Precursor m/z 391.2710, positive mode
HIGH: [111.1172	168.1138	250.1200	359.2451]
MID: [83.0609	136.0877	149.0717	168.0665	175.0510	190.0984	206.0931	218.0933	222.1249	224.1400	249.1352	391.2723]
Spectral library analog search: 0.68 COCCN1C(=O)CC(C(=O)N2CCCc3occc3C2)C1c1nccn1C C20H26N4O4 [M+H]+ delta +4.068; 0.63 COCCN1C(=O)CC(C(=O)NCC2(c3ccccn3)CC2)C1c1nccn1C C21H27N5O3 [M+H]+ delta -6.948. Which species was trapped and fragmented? [M+H]+. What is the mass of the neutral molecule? 390.2631. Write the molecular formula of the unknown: C21H34N4O3. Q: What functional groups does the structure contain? amide, lactam, methoxy, imidazole. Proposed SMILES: COCCN1C(=O)CC(C(=O)N(C)C2CCC(C)(C)CC2)C1c1nccn1C. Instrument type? Bruker timsTOF Pro 2. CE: 40 eV. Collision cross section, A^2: 199.9.
